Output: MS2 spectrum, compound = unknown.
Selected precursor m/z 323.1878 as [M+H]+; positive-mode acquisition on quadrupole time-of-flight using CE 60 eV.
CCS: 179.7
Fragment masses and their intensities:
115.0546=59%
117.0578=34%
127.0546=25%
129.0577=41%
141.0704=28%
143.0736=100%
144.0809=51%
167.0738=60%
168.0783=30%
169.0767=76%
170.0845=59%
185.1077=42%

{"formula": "C19H22N4O", "smiles": "Cc1cc(C)nn1-c1ccccc1CNC(=O)C1(C#N)CCCC1", "name": "1-cyano-N-{[2-(3,5-dimethyl-1H-pyrazol-1-yl)phenyl]methyl}cyclopentane-1-carboxamide"}
